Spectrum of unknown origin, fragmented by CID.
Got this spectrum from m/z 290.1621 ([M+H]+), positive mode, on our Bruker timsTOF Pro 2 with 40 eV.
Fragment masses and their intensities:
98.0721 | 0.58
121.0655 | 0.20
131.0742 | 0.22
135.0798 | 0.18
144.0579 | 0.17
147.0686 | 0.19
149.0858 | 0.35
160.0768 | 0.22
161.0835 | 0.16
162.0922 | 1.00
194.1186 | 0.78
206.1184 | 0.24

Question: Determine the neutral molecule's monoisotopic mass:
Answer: 289.1539
Question: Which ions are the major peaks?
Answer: 206.1184 C12H16NO2+; 194.1186 C11H16NO2+; 162.0922 C10H12NO+; 149.0858 C9H11NO+; 131.0742 C9H9N+
Question: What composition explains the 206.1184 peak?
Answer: C12H16NO2+
Question: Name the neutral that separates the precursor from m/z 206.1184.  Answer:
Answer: C2H4N4
Question: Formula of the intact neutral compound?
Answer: C14H19N5O2
Question: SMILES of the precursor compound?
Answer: COc1cccc(C2CN(Cc3nnn(C)n3)CCO2)c1
